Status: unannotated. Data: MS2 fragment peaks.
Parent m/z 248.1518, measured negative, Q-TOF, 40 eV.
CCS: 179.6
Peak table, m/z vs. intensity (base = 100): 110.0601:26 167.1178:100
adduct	[M-H]-
fragments	167.1178 C9H15N2O-, 110.0601 C6H8NO-
formula	C12H19N5O
smiles	O=C(NCc1c[nH]nn1)C12CCCCC1NCC2
